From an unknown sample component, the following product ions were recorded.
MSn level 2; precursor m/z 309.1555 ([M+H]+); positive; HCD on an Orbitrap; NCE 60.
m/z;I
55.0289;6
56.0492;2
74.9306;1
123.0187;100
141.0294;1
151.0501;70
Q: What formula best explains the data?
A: C14H20N4O4
Q: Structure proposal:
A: CCOC(=O)N1CCN(C(=O)c2cnn3c2OCCC3)CC1
